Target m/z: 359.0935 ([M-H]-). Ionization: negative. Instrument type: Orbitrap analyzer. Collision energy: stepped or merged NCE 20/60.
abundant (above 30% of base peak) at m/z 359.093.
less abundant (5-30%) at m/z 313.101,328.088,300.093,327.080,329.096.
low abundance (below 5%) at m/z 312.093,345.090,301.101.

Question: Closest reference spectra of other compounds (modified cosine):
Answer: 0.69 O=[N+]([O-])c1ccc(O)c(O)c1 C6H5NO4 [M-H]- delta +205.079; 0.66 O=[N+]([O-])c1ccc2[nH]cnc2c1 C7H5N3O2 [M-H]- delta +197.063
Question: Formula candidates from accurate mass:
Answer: C10H23Cl2N6O2P (+2.9 ppm), C12H23ClF2N4S2 (-3.6 ppm), C12H14F6N4O2 (-3.7 ppm), C20H13FN4O2 (-4.1 ppm); 58 CHNOPSFCl formulas within 5 ppm
Question: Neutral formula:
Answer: C20H13FN4O2
Question: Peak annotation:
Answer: 329.096 C20H12FN3O-; 328.088 C20H11FN3O-; 327.080 C20H10FN3O-; 313.101 C20H12FN3-; 312.093 C20H11FN3-
Question: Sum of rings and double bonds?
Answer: 16
Question: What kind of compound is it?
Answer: Imidazoles
Question: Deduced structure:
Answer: O=[N+]([O-])c1ccc(-c2nc(-c3ccc(F)cc3)c(-c3ccncc3)[nH]2)cc1
